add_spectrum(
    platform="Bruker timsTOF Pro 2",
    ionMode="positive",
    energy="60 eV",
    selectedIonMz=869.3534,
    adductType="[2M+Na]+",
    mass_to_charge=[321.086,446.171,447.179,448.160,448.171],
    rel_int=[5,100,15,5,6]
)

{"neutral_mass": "423.1828", "formula": "C20H29N3O5S"}
